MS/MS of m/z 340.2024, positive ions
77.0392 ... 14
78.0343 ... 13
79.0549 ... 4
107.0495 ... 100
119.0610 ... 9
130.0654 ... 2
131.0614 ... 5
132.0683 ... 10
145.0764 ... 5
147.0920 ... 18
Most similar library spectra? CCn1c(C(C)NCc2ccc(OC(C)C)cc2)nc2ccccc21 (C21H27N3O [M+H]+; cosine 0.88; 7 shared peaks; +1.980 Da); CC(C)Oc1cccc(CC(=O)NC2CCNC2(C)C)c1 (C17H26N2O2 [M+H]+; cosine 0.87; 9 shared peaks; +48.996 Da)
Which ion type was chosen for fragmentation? [M+H]+
What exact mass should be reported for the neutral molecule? 339.1947
Formula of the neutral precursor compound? C20H25N3O2
Which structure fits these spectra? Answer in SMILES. CC(C)Oc1ccc(CC(=O)NC2CCN(c3ccccn3)C2)cc1
Record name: 2-[4-(propan-2-yloxy)phenyl]-N-[1-(pyridin-2-yl)pyrrolidin-3-yl]acetamide
Instrument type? Bruker timsTOF Pro 2
CE: 60 eV
Collision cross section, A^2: 187.2
